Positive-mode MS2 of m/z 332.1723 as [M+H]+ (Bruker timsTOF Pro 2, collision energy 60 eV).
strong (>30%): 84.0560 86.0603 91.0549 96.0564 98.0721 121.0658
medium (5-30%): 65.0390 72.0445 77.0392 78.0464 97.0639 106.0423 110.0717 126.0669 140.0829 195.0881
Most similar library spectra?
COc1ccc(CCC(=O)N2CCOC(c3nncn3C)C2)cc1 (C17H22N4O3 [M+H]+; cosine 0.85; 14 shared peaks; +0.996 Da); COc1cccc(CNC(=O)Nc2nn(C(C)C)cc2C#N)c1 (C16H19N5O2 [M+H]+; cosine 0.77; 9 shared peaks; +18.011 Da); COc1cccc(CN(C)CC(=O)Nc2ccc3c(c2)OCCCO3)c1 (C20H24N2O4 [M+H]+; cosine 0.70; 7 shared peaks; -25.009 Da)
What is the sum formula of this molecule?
C16H21N5O3
Precursor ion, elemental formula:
C16H22N5O3+
Peak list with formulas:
121.0658 C8H9O+; 98.0721 C4H8N3+; 96.0564 C4H6N3+; 91.0549 C7H7+; 84.0560 C3H6N3+
How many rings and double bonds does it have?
9
Q: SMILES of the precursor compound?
COc1cccc(CNC(=O)N2CCOC(c3nncn3C)C2)c1
